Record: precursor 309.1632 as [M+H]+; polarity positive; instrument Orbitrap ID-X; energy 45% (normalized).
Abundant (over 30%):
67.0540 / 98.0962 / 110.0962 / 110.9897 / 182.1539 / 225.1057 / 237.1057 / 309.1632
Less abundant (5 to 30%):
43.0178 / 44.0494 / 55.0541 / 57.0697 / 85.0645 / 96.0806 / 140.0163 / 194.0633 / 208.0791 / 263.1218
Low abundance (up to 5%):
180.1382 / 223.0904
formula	C16H24N2O2S
smiles	O=C(NCC1CCN(C2CCOCC2)CC1)c1cccs1
